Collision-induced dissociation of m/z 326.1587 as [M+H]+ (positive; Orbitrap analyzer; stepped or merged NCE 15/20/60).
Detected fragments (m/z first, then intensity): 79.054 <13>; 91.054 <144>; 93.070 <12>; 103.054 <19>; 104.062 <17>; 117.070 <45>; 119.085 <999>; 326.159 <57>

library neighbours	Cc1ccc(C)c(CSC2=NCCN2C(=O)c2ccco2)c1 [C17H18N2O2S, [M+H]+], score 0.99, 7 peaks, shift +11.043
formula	C15H18F3N5
precursor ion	C15H19F3N5+
fragments	119.085 C9H11+; 117.070 C9H9+; 91.054 C7H7+
diagnostic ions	91.054 = benzyl/tropylium
smiles	Cc1cccc(C)c1Cn1nnc(C2(C(F)(F)F)CCCN2)n1
